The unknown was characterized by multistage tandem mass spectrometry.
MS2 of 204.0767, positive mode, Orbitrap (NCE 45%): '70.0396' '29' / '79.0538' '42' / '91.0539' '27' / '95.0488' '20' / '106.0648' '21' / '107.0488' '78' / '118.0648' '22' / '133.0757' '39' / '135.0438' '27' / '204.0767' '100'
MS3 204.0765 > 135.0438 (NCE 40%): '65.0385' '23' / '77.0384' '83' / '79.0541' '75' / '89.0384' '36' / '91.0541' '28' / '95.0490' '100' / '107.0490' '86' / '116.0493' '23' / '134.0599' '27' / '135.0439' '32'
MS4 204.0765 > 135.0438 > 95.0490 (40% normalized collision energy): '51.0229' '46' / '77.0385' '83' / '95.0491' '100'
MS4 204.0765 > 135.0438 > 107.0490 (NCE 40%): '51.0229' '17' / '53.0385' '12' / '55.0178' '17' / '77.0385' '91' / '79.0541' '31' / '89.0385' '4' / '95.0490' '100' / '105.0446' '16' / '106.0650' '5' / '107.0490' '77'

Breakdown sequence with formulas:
C10H10N3O2+ -(C2H3N3)-> C8H7O2+ -(C2O)-> C6H7O+
C10H10N3O2+ -(C2H3N3)-> C8H7O2+ -(CO)-> C7H7O+
1. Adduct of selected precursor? [M+H]+
2. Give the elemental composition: C10H9N3O2
3. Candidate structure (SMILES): Cc1cc(C(=O)O)ccc1-n1cncn1
